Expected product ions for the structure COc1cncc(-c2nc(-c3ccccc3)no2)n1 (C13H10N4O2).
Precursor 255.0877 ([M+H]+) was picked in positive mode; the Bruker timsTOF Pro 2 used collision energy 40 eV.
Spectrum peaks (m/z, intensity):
145.040 (5)
134.035 (3)
131.061 (2)
110.048 (68)
109.040 (100)
104.049 (2)
95.025 (14)
82.053 (4)
82.029 (21)
81.045 (30)
79.030 (12)
77.039 (12)
67.030 (3)
Ion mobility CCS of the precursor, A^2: 164.1
